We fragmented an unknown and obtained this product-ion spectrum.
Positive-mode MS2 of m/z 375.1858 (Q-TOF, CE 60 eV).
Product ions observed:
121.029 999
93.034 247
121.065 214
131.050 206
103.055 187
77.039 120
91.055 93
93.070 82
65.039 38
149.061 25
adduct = [M+H]+
neutral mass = 374.1776
precursor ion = C19H27N4O2S+
fragments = 131.050 C9H7O+; 121.065 C8H9O+; 121.029 C7H5O2+; 103.055 C8H7+; 93.034 C6H5O+
diagnostic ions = 77.039 = phenyl
formula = C19H26N4O2S
rdbe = 9
groups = amide, aniline nitrogen, benzene ring, piperazine
smiles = CCOc1ccccc1C(=O)N1CCN(c2nnc(C(C)(C)C)s2)CC1
